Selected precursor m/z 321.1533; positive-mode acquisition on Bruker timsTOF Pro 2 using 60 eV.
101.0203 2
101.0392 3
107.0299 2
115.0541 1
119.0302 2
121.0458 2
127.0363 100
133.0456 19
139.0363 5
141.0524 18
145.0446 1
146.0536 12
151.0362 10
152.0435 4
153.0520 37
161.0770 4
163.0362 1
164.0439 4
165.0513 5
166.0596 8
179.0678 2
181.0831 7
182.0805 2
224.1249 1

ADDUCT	[M+H]+
NEUTRAL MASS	320.1449
FORMULA	C16H18F2N4O
GROUPS	amide; benzene ring; piperidine; aryl fluoride
NAME	1-[4-(2,3-difluorophenyl)piperidin-1-yl]-3-(1H-1,2,3-triazol-1-yl)propan-1-one
SMILES	O=C(CCn1ccnn1)N1CCC(c2cccc(F)c2F)CC1
